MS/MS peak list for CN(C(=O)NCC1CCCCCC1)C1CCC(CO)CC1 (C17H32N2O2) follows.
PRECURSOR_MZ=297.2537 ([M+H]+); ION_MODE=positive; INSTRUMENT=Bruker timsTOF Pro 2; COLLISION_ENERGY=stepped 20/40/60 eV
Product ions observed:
{"ms2": [[144.139, 1000], [297.254, 569], [185.166, 449], [95.086, 268], [93.070, 28]]}
